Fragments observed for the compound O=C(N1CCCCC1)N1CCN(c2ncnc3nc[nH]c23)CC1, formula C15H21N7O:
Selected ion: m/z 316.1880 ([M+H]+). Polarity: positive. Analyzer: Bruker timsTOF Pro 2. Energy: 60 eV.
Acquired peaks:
# Minor (below 5%)
84.080 108.058 109.053 120.044 147.066
# Moderate (5-30%)
67.042 69.071 92.050 112.076 119.035 135.067 162.078
# Major (above 30% of base peak)
93.058
Ion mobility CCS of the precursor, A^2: 169.0
